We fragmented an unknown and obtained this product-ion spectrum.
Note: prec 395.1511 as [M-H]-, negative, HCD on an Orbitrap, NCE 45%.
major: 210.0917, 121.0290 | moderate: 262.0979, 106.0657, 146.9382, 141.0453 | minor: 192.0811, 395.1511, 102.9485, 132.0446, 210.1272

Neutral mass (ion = [M-H]-): 395.1511 + 1.0073 = 396.1584 Da.
Considering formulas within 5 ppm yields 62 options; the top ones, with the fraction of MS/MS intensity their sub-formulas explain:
C14H18F2N10O2 +0.4 ppm, 95%
C24H20N4O2 -0.6 ppm, 95%
C15H22FN8O2P -0.9 ppm, 95%
C16H22ClFN8O -1.4 ppm, 95%
C11H19F3N10O3 -2.5 ppm, 92%
Parsimony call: C24H20N4O2 (-0.6 ppm, RDBE 17) beats C14H18F2N10O2, which covers the fragments equally but needs more heteroatom kinds.
Sub-formulas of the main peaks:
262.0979 C16H12N3O-, loss of C8H7NO
141.0453 C9H5N2-, loss of C15H14N2O2
106.0657 C7H8N-, loss of C17H11N3O2
Fragment-to-structure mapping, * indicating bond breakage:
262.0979 *c1cnn(-c2ccccc2)c1NC(=O)c1ccccc1
141.0453 *c1cnn(-c2ccccc2)c1*
106.0657 *Nc1ccccc1C
This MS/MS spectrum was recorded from Cc1ccccc1NC(=O)c1cnn(-c2ccccc2)c1NC(=O)c1ccccc1, which has the formula C24H20N4O2.
